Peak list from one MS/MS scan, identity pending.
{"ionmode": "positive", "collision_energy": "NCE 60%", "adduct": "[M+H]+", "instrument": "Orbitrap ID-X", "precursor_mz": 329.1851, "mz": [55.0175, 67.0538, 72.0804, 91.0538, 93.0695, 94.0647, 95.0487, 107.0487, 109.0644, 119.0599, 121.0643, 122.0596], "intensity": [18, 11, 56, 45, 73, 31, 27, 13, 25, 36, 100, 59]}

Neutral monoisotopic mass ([M+H]+): 329.1851 - 1.0073 = 328.1778 Da
Mass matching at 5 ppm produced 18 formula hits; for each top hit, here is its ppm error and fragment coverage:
C14H25ClN6O 0.0 ppm, 100%
C13H25N6O2P +0.5 ppm, 100%
C12H21FN8O2 +2.1 ppm, 100%
C19H24N2O3 -2.6 ppm, 100%
Fragment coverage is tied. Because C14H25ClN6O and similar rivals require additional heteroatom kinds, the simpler C19H24N2O3 is chosen (-2.6 ppm; RDBE 9).
Working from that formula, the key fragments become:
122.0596 C7H8NO+, loss of C12H17NO2
121.0643 C8H9O+, loss of C11H16N2O2
119.0599 C7H7N2+, loss of C12H18O3
109.0644 C7H9O+, loss of C12H16N2O2
95.0487 C6H7O+, loss of C13H18N2O2
94.0647 C6H8N+, loss of C13H17NO3
93.0695 C7H9+, loss of C12H16N2O3
91.0538 C7H7+, loss of C12H18N2O3
72.0804 C4H10N+, loss of C15H15NO3
Structure: Cc1ccc(OCC(=O)NCC(c2ccco2)N2CCCC2)cc1 (C19H24N2O3).
